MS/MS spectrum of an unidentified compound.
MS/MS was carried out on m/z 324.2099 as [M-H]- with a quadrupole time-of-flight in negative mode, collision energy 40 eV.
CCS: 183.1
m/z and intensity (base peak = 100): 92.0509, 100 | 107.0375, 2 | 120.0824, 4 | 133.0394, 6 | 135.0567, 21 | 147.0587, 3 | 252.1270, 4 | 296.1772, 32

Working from [M-H]-: M = 324.2099 + 1.0073 = 325.2172 Da.
A 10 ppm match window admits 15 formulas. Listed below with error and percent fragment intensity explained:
C19H32ClNO -0.2 ppm, 85%
C18H32NO2P +0.3 ppm, 85%
C17H28FN3O2 +1.9 ppm, 94%
C17H31N3OS -4.9 ppm, 74%
C20H27N3O +5.4 ppm, 95%
Fragment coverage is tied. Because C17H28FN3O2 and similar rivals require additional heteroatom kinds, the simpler C20H27N3O is chosen (+5.4 ppm; RDBE 9).
Fragment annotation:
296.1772 C18H22N3O-, loss of ethylene (C2H4)
135.0567 C7H7N2O-, loss of C13H19N
133.0394 C7H5N2O-, loss of C13H21N
120.0824 C8H10N-, loss of C12H16N2O
92.0509 C6H6N-, loss of C14H20N2O
Parts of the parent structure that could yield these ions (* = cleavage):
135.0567 *CCNC(=O)c1cc[nH]c1*
133.0394 *CCNC(=O)c1cc[nH]c1*
120.0824 *c1cc[nH]c1C1CCC1
Everything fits CN(C)Cc1cccc(CCNC(=O)c2cc[nH]c2C2CCC2)c1, a C20H27N3O molecule.
